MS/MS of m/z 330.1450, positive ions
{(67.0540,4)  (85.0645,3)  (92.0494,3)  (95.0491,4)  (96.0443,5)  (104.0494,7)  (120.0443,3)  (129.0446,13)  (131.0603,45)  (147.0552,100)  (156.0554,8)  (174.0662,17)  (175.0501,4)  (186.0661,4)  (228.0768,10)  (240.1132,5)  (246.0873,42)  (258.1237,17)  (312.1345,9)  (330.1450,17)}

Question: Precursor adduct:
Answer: [M+H]+
Question: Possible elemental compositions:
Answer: C17H19N3O4 (+0.5 ppm), C13H26F2NO2PS (-3.9 ppm), C20H18F3N (-4.3 ppm), C15H24NO5P (-4.5 ppm), C12H28ClN3OS2 (+4.5 ppm); 23 CHNOPSFCl formulas within 5 ppm
Question: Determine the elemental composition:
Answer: C17H19N3O4
Question: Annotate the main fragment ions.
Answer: 246.0873 C12H12N3O3+; 174.0662 C9H8N3O+; 131.0603 C8H7N2+
Question: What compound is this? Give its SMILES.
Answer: O=C(O)CCN(C(=O)c1nccc2cccnc12)C1CCOCC1
Question: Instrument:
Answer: Orbitrap ID-X, MSn scans merged into one pseudo-MS2
Question: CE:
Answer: merged NCE 20/30/40/60
